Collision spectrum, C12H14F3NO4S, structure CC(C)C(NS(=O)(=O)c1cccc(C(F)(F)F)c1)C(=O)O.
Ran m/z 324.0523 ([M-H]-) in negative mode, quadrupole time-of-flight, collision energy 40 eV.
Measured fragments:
strong (>30%): 145.0272 [C7H4F3-] 160.0388 224.0015
medium (5-30%): 208.9894 [C7H4F3O2S-]
weak (<5%): 161.0226
